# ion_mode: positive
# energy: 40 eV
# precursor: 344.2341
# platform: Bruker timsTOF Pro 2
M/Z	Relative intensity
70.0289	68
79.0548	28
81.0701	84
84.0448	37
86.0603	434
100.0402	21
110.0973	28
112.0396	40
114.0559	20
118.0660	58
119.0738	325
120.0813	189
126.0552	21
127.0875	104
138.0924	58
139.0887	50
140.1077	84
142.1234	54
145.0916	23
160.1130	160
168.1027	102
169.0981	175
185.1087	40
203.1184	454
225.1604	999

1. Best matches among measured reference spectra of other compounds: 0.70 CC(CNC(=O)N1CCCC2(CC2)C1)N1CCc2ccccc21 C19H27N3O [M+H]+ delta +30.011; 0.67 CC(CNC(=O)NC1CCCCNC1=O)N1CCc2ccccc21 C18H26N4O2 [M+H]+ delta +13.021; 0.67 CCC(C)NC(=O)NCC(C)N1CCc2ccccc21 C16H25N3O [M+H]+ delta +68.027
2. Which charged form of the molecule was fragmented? [M+H]+
3. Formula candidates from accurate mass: C18H34NO3P (-2.4 ppm), C20H29N3O2 (+2.5 ppm), C14H31F2N3O4 (-4.2 ppm), C17H33ClF3N (+4.3 ppm), C15H27F2N7 (-8.1 ppm); 20 CHNOPSFCl formulas within 10 ppm
4. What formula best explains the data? C20H29N3O2
5. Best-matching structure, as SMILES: CC(CNC(=O)N1CCOCC1CC1CC1)N1CCc2ccccc21
